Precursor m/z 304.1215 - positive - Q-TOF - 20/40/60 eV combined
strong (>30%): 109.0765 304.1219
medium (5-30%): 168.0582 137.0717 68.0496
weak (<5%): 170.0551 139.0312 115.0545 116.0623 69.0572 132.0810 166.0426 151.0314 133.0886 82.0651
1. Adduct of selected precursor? [M+H]+
2. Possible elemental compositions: C16H18ClN3O (+1.3 ppm), C14H22FNOS2 (+5.1 ppm), C9H20F2N3O4P (-5.7 ppm), C17H13N5O (+7.3 ppm), C19H14FN3 (-9.7 ppm); 39 CHNOPSFCl formulas within 10 ppm
3. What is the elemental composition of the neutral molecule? C16H18ClN3O
4. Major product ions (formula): 168.0582 C9H11ClN+, 137.0717 C7H9N2O+, 109.0765 C6H9N2+
5. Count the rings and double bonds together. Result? 9
6. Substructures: amide, benzene ring, pyrazole, aryl chloride
7. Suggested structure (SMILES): Cc1n[nH]c(C)c1CC(=O)N1CCc2cc(Cl)ccc2C1
8. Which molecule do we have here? 1-(6-chloro-1,2,3,4-tetrahydroisoquinolin-2-yl)-2-(3,5-dimethyl-1H-pyrazol-4-yl)ethan-1-one
